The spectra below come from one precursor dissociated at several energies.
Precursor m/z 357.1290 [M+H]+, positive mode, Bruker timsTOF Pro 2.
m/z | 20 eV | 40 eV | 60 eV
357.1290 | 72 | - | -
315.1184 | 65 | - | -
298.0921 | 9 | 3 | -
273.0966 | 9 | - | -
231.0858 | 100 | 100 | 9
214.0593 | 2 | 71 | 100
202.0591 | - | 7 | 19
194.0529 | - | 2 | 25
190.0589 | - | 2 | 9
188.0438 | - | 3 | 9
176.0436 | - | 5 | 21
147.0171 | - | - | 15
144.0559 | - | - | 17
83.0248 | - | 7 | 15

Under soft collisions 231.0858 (C9H10F3N4+) leads; under hard collisions 214.0593 (C9H7F3N3+) leads.
Q: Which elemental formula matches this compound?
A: C14H15F3N6O2
Q: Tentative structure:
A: O=C(C)NC1(c2nc(C)no2)CCN(c2nccc(C(F)(F)F)n2)C1
